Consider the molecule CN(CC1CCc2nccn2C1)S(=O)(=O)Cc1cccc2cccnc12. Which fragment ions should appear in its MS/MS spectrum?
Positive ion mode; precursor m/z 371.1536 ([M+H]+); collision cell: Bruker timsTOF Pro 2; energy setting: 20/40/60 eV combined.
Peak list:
81.045 2 C4H5N2+
82.053 12 C4H6N2+
95.061 6 C5H7N2+
107.061 4 C6H7N2+
115.055 5
116.051 2 C5H10NS+
121.076 32 C7H9N2+
135.092 2 C8H11N2+
136.097 4
141.058 4 C10H7N+
142.066 100 C10H8N+
150.103 3 C8H12N3+
164.118 2 C9H14N3+
166.134 16 C9H16N3+
206.028 12 C10H8NO2S+
307.192 6
371.155 86 C19H23N4O2S+
Ion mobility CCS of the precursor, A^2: 181.9
